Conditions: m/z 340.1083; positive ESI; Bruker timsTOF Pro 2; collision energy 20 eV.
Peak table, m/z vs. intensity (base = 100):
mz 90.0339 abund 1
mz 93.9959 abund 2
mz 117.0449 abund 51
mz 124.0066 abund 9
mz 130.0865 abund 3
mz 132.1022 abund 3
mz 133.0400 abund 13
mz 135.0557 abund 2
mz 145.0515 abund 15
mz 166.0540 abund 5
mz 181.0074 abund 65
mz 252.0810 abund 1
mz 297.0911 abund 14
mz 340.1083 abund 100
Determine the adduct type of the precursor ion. [M+H]+
Candidate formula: C13H17N5O4S
Peak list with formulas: 166.0540 C5H12NO3S+, 145.0515 C7H5N4+, 124.0066 C2H6NO3S+
Please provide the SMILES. CCCN(CC(=O)OC)S(=O)(=O)c1ccc(-n2cnnn2)cc1
